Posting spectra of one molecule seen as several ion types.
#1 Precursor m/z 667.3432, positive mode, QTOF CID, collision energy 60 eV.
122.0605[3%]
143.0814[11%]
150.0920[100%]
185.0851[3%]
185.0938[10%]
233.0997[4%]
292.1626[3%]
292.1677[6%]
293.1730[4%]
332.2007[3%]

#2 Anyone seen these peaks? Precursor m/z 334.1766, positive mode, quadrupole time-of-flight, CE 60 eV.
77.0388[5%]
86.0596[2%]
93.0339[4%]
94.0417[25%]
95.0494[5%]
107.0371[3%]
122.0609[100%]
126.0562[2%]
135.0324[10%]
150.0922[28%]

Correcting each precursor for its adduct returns 333.1680 from 667.3432 as [2M+H]+; 333.1693 from 334.1766 as [M+H]+.
Q: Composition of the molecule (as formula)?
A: C17H23N3O4
Q: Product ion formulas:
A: from the [2M+H]+ precursor, 185.0938 C8H13N2O3+, 150.0920 C9H12NO+, 143.0814 C6H11N2O2+, 122.0605 C7H8NO+
Q: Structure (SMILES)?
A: c1cc(N2CC(C(=O)NCCNC(C)=O)CC2=O)ccc1OCC
